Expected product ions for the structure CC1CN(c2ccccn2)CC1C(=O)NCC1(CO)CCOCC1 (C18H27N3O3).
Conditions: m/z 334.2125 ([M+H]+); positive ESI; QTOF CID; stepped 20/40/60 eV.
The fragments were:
78.0351=28 (C5H4N+) | 107.0616=41 (C6H7N2+) | 144.0817=24 (C10H10N+) |
145.0779=21 (C9H9N2+) | 146.0848=27 (C9H10N2+) | 161.1082=114 (C10H13N2+) |
171.0926=134 (C11H11N2+) | 174.0796=23 (C10H10N2O+) | 189.1033=508 (C11H13N2O+) |
334.2144=999 (C18H28N3O3+)
Collision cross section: 181.9
